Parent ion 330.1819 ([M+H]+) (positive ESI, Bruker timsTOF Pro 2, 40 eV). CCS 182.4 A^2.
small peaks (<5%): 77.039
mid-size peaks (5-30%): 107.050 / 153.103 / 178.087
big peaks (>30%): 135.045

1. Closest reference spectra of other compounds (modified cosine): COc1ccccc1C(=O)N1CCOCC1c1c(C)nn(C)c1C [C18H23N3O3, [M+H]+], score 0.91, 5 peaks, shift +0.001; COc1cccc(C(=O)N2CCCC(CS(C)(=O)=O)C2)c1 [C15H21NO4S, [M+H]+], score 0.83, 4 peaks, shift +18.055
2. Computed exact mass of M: 329.1739
3. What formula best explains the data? C18H23N3O3
4. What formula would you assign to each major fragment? 178.087 C10H12NO2+; 153.103 C8H13N2O+; 135.045 C8H7O2+; 107.050 C7H7O+; 77.039 C6H5+
5. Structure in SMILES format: COc1ccc(C(=O)N2CCOCC2c2c(C)nn(C)c2C)cc1
6. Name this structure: 4-(4-methoxybenzoyl)-3-(1,3,5-trimethyl-1H-pyrazol-4-yl)morpholine
